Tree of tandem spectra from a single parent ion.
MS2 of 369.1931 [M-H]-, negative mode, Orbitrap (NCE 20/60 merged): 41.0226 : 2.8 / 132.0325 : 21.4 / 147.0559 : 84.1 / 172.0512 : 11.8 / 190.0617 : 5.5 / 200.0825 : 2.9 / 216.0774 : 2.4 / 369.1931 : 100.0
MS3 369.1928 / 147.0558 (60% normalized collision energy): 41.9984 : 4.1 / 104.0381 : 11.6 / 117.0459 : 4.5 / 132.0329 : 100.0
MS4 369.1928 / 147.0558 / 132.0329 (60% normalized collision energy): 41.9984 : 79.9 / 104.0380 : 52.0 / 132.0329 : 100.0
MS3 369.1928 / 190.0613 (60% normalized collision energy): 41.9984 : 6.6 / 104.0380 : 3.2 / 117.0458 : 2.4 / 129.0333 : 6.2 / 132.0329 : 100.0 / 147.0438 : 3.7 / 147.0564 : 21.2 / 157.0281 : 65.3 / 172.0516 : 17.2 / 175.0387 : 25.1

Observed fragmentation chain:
C20H25N4O3-, minus C12H18N2O2 gives C8H7N2O-, minus CH3 gives C7H4N2O-
C20H25N4O3-, minus C11H17NO gives C9H8N3O2-
1. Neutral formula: C20H26N4O3
2. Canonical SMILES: Cn1c(=O)[nH]c2ccc(C(=O)NC3CCN(C(=O)C4CCCCC4)C3)cc21
